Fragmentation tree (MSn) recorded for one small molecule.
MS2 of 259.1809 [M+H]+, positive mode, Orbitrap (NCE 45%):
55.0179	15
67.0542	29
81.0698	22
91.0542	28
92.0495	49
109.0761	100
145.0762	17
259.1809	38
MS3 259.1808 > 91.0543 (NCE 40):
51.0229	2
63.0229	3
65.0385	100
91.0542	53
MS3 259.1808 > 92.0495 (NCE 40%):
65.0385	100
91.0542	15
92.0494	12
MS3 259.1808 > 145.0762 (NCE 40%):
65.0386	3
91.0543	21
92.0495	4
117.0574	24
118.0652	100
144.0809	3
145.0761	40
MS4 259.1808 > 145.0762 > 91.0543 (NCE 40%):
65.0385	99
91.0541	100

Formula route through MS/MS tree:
C16H23N2O+ -(C9H16N2O)-> C7H7+
C16H23N2O+ -(C10H17NO)-> C6H6N+
C16H23N2O+ -(C7H14O)-> C9H9N2+ -(C2H2N2)-> C7H7+
{"formula": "C16H22N2O", "smiles": "O=C(NCc1cccnc1)C1CC1C1CCCCC1"}
